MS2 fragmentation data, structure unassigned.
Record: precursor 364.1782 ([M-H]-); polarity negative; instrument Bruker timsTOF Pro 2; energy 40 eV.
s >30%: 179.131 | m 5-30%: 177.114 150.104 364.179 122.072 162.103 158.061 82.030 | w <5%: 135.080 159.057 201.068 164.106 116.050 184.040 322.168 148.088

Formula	C20H23N5O2
Rdbe	12
Smiles	CCc1nc(C2CCN(C(=O)c3c(-c4ccccc4)noc3C)CC2)n[nH]1
